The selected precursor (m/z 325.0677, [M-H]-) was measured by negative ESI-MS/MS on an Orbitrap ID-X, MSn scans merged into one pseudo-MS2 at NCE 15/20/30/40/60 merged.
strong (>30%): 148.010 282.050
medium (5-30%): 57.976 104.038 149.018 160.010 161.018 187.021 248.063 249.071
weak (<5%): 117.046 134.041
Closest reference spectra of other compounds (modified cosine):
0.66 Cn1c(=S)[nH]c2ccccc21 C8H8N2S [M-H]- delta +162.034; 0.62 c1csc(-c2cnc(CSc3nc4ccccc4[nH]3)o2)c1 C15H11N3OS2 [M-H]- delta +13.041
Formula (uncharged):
C15H11FN6S
Any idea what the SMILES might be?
Fc1ccc(-n2nnnc2CSc2nc3ccccc3[nH]2)cc1
